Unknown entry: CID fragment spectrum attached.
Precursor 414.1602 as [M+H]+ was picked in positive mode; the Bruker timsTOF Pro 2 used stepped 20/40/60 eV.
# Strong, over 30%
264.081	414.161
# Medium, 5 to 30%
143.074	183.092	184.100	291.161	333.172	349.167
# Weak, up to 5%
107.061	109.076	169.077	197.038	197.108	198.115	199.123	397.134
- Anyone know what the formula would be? C20H23N5O3S
- Enter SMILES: Cc1nn(-c2ccc(S(N)(=O)=O)cc2)c(C)c1CCC(=O)NCc1ccncc1
